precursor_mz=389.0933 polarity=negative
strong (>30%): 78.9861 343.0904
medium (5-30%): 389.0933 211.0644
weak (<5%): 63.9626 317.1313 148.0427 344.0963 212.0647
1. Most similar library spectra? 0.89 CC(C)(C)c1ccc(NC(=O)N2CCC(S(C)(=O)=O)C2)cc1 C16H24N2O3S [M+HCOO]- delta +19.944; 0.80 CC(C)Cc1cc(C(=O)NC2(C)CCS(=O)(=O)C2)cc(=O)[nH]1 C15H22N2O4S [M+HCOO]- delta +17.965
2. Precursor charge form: [M+HCOO]-
3. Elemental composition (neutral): C15H21ClN2O3S
4. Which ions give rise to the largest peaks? 343.0904 C15H20ClN2O3S-; 211.0644 C10H12ClN2O-; 78.9861 CH3O2S-; 63.9626 O2S-
5. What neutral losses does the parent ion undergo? CH2O2 (formic acid from the adduct) to 343.0904
6. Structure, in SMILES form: CS(=O)(=O)C1CCN(C(=O)NCCCc2ccc(Cl)cc2)C1
7. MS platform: Bruker timsTOF Pro 2
8. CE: stepped 20/40/60 eV
9. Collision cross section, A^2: 191.8
